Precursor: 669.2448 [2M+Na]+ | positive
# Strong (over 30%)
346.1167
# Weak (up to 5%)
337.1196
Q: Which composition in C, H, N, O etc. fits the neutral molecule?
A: C18H17N3O3
Q: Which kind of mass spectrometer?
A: Bruker timsTOF Pro 2
Q: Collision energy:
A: 20 eV
Q: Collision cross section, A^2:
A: 246.1
